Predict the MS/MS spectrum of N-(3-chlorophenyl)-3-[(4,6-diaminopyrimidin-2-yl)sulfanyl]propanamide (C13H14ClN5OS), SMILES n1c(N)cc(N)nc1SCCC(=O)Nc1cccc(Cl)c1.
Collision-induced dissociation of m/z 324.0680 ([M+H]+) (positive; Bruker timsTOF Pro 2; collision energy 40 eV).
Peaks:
> 67.029	54
> 84.056	55
> 109.051	102 C4H5N4+
> 128.027	71 C6H7ClN+
> 143.039	999 C4H7N4S+
> 182.038	71 C7H8N3OS+
> 238.057	86
CCS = 175.3
